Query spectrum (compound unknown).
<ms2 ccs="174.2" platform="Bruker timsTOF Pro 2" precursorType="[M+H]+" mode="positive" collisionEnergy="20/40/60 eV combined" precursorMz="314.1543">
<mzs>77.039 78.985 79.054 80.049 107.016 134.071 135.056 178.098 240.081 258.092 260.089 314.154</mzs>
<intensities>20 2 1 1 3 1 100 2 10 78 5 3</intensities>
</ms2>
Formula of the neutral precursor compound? C14H23N3O3S. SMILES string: CC(C)(C)n1nc(C(=O)NCCS(C)(=O)=O)cc1C1CC1. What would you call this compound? 1-tert-butyl-5-cyclopropyl-N-(2-methanesulfonylethyl)-1H-pyrazole-3-carboxamide.
